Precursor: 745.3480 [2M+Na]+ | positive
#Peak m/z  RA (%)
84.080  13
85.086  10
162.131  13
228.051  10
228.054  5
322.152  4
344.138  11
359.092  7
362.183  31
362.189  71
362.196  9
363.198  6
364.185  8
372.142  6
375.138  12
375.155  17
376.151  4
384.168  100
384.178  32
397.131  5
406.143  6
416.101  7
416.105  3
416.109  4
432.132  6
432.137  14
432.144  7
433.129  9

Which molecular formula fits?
C22H23N3O2
Top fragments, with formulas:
384.168 C22H23N3NaO2+; 344.138 C21H18N3O2+; 84.080 C5H10N+
What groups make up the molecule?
amide, benzene ring, pyrrolidine, pyrimidine
Structure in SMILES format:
Cc1ccc(C2CCCN2C(=O)CCc2nc3ccccc3c(=O)[nH]2)cc1
Instrument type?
Bruker timsTOF Pro 2
Collision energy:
40 eV
Collision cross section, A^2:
267.4
